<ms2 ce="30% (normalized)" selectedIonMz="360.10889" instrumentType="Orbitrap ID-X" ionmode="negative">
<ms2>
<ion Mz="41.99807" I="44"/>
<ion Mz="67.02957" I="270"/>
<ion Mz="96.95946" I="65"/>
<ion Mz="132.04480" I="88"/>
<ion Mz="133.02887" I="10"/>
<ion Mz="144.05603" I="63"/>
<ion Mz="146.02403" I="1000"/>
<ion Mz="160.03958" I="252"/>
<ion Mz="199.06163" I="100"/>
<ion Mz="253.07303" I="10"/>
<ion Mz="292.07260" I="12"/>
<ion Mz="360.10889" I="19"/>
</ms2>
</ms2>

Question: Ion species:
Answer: [M-H]-
Question: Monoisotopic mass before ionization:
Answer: 361.1175
Question: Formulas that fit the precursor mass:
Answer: C19H18ClF2N3 (+1.2 ppm), C10H23N3O9S (+1.8 ppm), C19H15N5O3 (-3.7 ppm), C12H28NO5PS2 (+4.2 ppm); 45 CHNOPSFCl formulas within 5 ppm
Question: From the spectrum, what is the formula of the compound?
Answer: C19H15N5O3
Question: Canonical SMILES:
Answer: N(Cc1cccnc1-n1ccnc1)C(=O)CN1C(=O)c2ccccc2C1=O
